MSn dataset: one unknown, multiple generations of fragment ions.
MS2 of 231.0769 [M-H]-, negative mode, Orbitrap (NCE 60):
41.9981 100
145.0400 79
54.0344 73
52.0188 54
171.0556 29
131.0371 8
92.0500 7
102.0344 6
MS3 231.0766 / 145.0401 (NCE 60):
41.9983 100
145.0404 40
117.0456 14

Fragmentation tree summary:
C12H11N2O3-, minus C4H6O2 gives C8H5N2O-
Top-ranked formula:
C12H12N2O3
Elucidated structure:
Cn1c(CCC(=O)O)nc(=O)c2ccccc21
